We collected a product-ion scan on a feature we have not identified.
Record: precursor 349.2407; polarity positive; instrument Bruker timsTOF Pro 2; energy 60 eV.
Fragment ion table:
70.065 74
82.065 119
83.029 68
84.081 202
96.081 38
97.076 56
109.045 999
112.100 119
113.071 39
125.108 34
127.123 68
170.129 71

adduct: [M+H]+
formula: C19H29FN4O
smiles: CN1CCN(C)C(CNC(=O)NC(c2ccc(F)cc2)C2CCC2)C1
name: 1-[cyclobutyl(4-fluorophenyl)methyl]-3-[(1,4-dimethylpiperazin-2-yl)methyl]urea
